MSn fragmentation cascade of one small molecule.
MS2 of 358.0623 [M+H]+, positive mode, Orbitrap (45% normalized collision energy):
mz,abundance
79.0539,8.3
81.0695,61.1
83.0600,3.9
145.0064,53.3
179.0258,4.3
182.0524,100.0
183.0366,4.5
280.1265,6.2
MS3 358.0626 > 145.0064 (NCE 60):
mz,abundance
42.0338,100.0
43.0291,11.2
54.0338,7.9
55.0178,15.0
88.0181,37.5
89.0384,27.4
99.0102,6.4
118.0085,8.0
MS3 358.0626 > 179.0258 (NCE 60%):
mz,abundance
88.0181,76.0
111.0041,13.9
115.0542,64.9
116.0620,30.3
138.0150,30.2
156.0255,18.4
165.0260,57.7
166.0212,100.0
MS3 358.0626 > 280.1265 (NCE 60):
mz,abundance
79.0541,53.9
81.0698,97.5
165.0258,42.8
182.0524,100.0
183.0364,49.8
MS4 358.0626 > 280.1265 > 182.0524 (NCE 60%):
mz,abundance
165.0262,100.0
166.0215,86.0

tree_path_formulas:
C14H17ClN3O4S+ -(C10H12ClNO2)-> C4H5N2O2S+
C14H17ClN3O4S+ -(C4H9N3O3S)-> C10H8ClO+
FORMULA	C14H16ClN3O4S
SMILES	Cn1cc(S(=O)(=O)NCC(Cc2cccc(Cl)c2)C(=O)O)cn1
